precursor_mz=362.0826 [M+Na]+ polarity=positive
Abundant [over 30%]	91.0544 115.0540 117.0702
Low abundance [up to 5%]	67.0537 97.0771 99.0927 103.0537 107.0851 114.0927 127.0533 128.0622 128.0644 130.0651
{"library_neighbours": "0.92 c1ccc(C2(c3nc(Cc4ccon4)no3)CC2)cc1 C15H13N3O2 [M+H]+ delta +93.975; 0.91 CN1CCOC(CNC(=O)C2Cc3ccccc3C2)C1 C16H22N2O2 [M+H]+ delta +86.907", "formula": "C19H17NO3S", "precursor_ion": "C19H17NNaO3S+", "smiles": "c1(-c2nc(CS(=O)(=O)CC=Cc3ccccc3)co2)ccccc1", "instrument": "Bruker timsTOF Pro 2", "collision_energy": "60 eV", "ccs": "186.5"}
